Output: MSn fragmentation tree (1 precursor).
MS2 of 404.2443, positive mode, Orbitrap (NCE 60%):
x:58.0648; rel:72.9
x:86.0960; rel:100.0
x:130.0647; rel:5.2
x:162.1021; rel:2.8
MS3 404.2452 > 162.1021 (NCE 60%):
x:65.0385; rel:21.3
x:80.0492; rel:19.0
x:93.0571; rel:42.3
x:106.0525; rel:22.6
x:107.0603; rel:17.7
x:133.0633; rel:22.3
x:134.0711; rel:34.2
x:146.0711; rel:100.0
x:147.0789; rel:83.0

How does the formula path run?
C24H30N5O+ -(C15H18N2O)-> C9H12N3+
Q: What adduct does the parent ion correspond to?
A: [M+H]+
Q: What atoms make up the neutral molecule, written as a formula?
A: C24H29N5O
Q: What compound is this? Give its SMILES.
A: Cc1nc2cc(NC(=O)CCc3c[nH]c4ccccc34)ccc2n1CCCN(C)C
